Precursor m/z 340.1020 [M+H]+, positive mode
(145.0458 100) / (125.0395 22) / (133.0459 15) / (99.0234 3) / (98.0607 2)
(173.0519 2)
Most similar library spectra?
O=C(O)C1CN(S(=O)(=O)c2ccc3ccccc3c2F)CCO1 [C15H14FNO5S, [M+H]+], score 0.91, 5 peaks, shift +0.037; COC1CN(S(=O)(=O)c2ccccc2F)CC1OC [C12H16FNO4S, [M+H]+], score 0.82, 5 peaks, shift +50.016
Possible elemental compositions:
C16H18FNO4S (+2.0 ppm), C14H20F3NOS2 (+2.6 ppm), C9H13ClF3N9 (+3.7 ppm), C12H18FNO9 (-5.4 ppm); 75 CHNOPSFCl formulas within 10 ppm
So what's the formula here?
C16H18FNO4S
Exercise: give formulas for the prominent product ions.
145.0458 C10H6F+
Substructure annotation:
methoxy; sulfonamide; benzene ring; morpholine; aryl fluoride
Which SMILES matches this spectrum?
C(OC)C1CN(S(=O)(=O)c2ccc3ccccc3c2F)CCO1
Q: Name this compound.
4-[(1-fluoronaphthalen-2-yl)sulfonyl]-2-(methoxymethyl)morpholine
MS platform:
Bruker timsTOF Pro 2
Collision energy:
60 eV
Collision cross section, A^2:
167.9
